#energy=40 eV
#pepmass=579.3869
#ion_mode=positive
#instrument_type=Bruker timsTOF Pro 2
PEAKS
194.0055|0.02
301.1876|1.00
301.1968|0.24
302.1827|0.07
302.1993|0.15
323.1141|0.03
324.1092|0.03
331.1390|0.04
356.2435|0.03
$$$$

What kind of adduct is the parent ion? [2M+Na]+
Elemental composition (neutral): C16H26N2O2
